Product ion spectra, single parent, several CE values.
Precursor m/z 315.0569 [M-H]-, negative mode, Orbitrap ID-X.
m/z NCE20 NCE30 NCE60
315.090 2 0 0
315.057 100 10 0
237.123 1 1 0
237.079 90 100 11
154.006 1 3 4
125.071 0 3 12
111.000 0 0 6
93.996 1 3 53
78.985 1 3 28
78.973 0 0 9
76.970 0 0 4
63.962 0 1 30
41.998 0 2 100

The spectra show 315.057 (C13H16ClN2O3S-) as the strongest signal at low energy, with 41.998 (CNO-) taking its place at high energy.
FRAGMENTS	237.079 C12H14ClN2O-; 125.071 C6H9N2O-; 93.996 CH4NO2S-; 78.985 CH3O2S-; 63.962 O2S-; 41.998 CNO-
FORMULA	C13H17ClN2O3S
SMILES	CS(=O)(=O)N1CCCC(NC(=O)c2cccc(Cl)c2)C1
